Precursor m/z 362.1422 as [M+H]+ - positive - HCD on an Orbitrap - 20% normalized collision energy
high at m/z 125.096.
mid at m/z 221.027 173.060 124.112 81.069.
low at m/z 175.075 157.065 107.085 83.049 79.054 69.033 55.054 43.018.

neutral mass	361.1348
precursor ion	C19H24NO4S+
fragments	221.027 C11H9O3S+; 157.065 C11H9O+; 125.096 C8H13O+; 124.112 C8H14N+; 107.085 C8H11+; 81.069 C6H9+
formula	C19H23NO4S
rdbe	9
groups	methoxy; sulfonamide; benzene ring
smiles	COc1ccc(S(=O)(=O)NC2(C)CCOC2C2CC2)c2ccccc12
name	N-(2-cyclopropyl-3-methyloxolan-3-yl)-4-methoxynaphthalene-1-sulfonamide
